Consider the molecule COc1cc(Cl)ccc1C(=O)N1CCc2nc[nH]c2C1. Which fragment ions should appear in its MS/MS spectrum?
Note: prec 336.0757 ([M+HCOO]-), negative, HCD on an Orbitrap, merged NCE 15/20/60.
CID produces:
290.0697, 100; 184.0165, 30; 41.9981, 25; 93.0454, 19; 44.9977, 8
